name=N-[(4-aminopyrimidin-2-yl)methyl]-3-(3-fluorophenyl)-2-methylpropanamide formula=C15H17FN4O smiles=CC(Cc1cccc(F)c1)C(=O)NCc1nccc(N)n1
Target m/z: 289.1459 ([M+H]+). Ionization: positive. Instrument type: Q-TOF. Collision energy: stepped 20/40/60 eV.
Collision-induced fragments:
above 30% of base peak	109.047 [C7H6F+]	125.083	271.136 [C15H16FN4+]	289.147 [C15H18FN4O+]
5-30%	81.046	83.030	96.057	108.057	137.077 [C9H10F+]
